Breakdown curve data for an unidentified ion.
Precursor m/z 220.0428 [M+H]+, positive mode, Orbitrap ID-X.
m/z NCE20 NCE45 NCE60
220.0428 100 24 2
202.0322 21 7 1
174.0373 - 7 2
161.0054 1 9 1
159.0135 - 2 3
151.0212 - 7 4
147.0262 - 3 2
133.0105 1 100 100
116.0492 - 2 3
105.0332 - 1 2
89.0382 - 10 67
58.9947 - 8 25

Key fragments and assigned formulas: 202.0322 C11H8NOS+. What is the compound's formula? C11H9NO2S. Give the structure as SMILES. Cc1nc(C(=O)O)c(-c2ccccc2)s1.
